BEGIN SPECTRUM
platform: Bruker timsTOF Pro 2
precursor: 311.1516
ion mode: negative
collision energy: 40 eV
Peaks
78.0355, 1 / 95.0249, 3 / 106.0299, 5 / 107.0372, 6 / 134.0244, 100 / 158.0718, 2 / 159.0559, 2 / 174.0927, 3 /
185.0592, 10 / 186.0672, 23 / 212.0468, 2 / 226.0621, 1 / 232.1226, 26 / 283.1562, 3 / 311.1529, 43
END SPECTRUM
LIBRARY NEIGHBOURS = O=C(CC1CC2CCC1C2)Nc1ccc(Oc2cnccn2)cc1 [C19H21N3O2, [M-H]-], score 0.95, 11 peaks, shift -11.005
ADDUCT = [M-H]-
CANDIDATE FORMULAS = C17H20N4O2 (+0.8 ppm), C14H29FO2S2 (-1.4 ppm), C12H20F4N4O (+5.0 ppm), C12H26FN2O4P (-8.2 ppm); 31 CHNOPSFCl formulas within 10 ppm
FORMULA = C17H20N4O2
FRAGMENTS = 232.1226 C13H16N2O2-, 186.0672 C10H8N3O-, 134.0244 C7H4NO2-, 106.0299 C6H4NO-
SMILES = O=C(CC1CCNCC1)Nc1ccc(Oc2cnccn2)cc1
